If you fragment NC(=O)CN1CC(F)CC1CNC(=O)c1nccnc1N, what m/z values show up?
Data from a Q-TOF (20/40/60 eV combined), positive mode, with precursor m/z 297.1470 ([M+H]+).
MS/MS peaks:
weak (below 5%): m/z 67.055 130.067 189.078 203.093
medium (5-30%): m/z 67.030 80.050 82.065 94.066 102.072 122.035 139.087 151.062 159.093 223.100 232.120 277.142
strong (above 30% of base peak): m/z 94.040 114.072 252.126 297.148
